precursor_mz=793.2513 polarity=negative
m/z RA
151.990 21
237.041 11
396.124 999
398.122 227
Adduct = [2M-H]-
Formula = C20H20ClN5O2
Fragments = 396.124 C20H19ClN5O2-
Smiles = CCCNC(=O)c1ccc(NC(=O)c2cncc(-c3cnn(C)c3)c2)cc1Cl
Instrument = Bruker timsTOF Pro 2
Collision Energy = 60 eV
Ccs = 281.6
